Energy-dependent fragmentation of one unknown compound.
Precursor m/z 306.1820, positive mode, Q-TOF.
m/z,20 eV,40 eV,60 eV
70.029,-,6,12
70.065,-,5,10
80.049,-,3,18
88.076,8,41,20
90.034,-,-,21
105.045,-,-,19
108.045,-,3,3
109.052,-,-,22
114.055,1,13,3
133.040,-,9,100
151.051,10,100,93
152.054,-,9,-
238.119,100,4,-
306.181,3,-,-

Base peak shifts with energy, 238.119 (C11H16N3O3+) first, then 133.040 (C7H5N2O+) at the top of the ramp.
1. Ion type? [M+H]+
2. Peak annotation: 238.119 C11H16N3O3+; 151.051 C7H7N2O2+; 133.040 C7H5N2O+; 114.055 C5H8NO2+; 109.052 C6H7NO+; 105.045 C6H5N2+; 90.034 C6H4N+; 88.076 C4H10NO+
3. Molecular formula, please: C16H23N3O3
4. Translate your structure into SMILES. O=C(NCc1ccnc(OC2CCCC2)c1)N1CCOCC1
5. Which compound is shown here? N-{[2-(cyclopentyloxy)pyridin-4-yl]methyl}morpholine-4-carboxamide
